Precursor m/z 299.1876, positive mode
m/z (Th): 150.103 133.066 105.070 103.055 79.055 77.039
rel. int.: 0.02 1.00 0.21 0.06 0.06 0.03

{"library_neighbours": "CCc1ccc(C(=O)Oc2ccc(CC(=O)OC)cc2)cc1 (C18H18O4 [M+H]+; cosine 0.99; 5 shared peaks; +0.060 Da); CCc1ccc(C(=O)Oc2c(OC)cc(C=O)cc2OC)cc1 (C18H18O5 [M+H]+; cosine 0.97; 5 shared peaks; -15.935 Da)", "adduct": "[M+H]+", "candidate_formulas": "C15H27N2O2P (-2.3 ppm), C17H22N4O (+3.2 ppm), C14H28F2O2S (+8.4 ppm); 16 CHNOPSFCl formulas within 10 ppm", "formula": "C17H22N4O", "fragments": "133.066 C9H9O+, 105.070 C8H9+, 79.055 C6H7+", "diagnostic_ions": "77.039 = phenyl", "smiles": "CCc1ccc(C(=O)N2CCCC(c3nncn3C)C2)cc1", "instrument": "Bruker timsTOF Pro 2", "collision_energy": "40 eV", "ccs": "172.9"}
